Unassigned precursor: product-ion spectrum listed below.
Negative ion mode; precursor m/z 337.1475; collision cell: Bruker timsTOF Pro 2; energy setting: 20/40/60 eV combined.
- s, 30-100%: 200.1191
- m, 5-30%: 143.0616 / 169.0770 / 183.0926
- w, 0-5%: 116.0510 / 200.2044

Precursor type [M-H]-; M(neutral) = 337.1475 + 1.0073 = 338.1548 Da.
Taking C19H19FN4O from the 49 candidates at 10 ppm (+1.4 ppm error, RDBE 12).
So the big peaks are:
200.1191 C12H14N3-, loss of C7H4FNO
183.0926 C12H11N2-, loss of C7H7FN2O
169.0770 C11H9N2-, loss of C8H9FN2O
143.0616 C9H7N2-, loss of C10H11FN2O
Candidate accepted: CCC(NC(=O)Nc1ccc(F)cc1)c1nc(-c2ccccc2)c[nH]1, C19H19FN4O.
